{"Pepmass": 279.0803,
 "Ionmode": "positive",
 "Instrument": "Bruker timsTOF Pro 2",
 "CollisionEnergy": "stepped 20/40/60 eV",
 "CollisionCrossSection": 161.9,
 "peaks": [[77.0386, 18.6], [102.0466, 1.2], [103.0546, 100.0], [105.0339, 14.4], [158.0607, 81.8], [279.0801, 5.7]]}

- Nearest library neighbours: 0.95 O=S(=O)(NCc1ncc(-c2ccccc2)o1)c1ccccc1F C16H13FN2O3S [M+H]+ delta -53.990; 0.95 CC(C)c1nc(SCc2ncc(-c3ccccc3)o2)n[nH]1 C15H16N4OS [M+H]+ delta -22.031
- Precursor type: [M+H]+
- Possible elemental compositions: C13H14N2O3S (+1.8 ppm), C10H15FN2O4S (-2.3 ppm), C11H11FN6S (-7.1 ppm), C15H12F2O3 (-8.7 ppm); 42 CHNOPSFCl formulas within 10 ppm
- Suggest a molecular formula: C13H14N2O3S
- Which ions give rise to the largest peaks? 158.0607 C10H8NO+, 77.0386 C6H5+
- Molecular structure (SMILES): O=S1(=O)CCCN1Cc1ncc(-c2ccccc2)o1
- Title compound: 2-[(5-phenyl-1,3-oxazol-2-yl)methyl]-1lambda6,2-thiazolidine-1,1-dione
